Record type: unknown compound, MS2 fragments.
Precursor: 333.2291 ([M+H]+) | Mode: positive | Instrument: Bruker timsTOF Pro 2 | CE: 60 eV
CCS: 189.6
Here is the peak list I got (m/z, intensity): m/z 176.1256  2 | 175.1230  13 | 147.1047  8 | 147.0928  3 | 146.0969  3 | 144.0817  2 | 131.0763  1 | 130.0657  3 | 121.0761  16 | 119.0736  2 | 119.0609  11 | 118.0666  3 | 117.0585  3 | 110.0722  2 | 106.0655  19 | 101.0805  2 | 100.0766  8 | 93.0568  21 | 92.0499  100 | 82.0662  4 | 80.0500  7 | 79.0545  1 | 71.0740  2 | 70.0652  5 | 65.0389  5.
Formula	C18H28N4O2
Smiles	CN1CCOC(C(=O)N(C)C2CCN(Cc3ccncc3)CC2)C1
